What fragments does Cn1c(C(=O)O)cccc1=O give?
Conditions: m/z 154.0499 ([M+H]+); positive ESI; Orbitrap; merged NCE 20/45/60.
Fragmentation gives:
Mass	56.0492	66.0335	67.0413	94.0285	110.0598	112.0391	140.0342	154.0498
height	0.05	0.06	0.06	0.19	0.09	0.22	0.05	1.00
annotation	-	C4H4N+	C4H5N+	C5H4NO+	C6H8NO+	C5H6NO2+	C6H6NO3+	C7H8NO3+
